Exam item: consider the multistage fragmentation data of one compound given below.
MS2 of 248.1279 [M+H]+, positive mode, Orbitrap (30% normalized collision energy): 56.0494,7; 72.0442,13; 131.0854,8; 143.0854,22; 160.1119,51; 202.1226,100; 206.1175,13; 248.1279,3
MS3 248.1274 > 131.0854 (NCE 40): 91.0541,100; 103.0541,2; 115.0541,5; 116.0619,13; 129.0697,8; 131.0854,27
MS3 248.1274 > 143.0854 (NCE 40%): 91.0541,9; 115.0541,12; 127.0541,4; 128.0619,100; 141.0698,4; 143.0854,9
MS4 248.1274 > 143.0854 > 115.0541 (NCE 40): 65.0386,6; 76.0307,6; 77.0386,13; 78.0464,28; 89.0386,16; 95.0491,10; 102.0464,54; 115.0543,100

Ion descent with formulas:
C14H18NO3+ -(C4H7NO3)-> C10H11+
C14H18NO3+ -(C3H7NO3)-> C11H11+ -(C2H4)-> C9H7+
1. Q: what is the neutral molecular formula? C14H17NO3
2. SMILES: CC(=O)N1CCC(C(=O)O)(c2ccccc2)CC1
